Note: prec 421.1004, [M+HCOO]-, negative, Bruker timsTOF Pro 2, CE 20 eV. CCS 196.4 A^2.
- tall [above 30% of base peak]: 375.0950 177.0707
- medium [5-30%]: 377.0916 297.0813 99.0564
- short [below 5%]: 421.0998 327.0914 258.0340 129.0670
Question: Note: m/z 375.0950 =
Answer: C16H21ClFN2O3S-
Question: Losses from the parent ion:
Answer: CH2O2 (formic acid from the adduct) to 375.0950
Question: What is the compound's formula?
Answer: C16H22ClFN2O3S
Question: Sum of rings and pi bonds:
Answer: 6
Question: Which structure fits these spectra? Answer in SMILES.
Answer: CSCC(CCO)NC(=O)NC1CCOC1c1ccc(Cl)c(F)c1
Question: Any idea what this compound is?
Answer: rac-1-[(2R,3S)-2-(4-chloro-3-fluorophenyl)oxolan-3-yl]-3-[4-hydroxy-1-(methylsulfanyl)butan-2-yl]urea
